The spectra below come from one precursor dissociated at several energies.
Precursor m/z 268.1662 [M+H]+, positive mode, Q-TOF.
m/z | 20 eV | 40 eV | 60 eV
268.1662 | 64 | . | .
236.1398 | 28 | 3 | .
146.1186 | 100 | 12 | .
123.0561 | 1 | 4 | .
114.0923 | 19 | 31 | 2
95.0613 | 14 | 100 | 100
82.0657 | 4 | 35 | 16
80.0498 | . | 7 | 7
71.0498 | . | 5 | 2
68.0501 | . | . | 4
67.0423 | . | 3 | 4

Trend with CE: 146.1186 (C7H16NO2+) dominant early, 95.0613 (C5H7N2+) dominant late.
Which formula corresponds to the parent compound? C13H21N3O3
Assigned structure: COCC1CC(OC)CN1C(=O)Cc1ccn(C)n1
What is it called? 1-[(2S,4R)-4-methoxy-2-(methoxymethyl)pyrrolidin-1-yl]-2-(1-methyl-1H-pyrazol-3-yl)ethan-1-one
